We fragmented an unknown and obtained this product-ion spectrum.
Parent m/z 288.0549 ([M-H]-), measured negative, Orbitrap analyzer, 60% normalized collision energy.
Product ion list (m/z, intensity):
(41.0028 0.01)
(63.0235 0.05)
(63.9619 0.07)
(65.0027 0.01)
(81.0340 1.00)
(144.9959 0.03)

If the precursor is [M-H]-, then M = 288.0549 + 1.0073 = 289.0622 Da.
20 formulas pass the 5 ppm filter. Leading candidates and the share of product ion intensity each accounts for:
C11H15NO6S +0.6 ppm, 100%
C9H17F2NO3S2 +1.3 ppm, 95%
C12H11N5O2S -4.0 ppm, 97%
C12H11N5O2S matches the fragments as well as C11H15NO6S; still, the formula is C11H15NO6S (+0.6 ppm, RDBE 5).
Which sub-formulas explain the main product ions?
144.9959 C5H5O3S-, loss of C6H9NO3
81.0340 C5H5O-, loss of C6H9NO5S
63.9619 O2S-, loss of C11H14NO4
63.0235 C5H3-, loss of C6H11NO6S
ID: CCC1(O)CN(S(=O)(=O)c2cc(C(=O)O)oc2C)C1  FORMULA: C11H15NO6S
Isomers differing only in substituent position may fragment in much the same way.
